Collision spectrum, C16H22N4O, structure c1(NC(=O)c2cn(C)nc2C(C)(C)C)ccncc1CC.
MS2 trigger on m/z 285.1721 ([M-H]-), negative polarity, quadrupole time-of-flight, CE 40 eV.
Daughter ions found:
121.077/26|123.093/8|132.033/78|137.108/33|147.056/46|242.167/9|267.161/9|285.173/100
CCS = 177.5
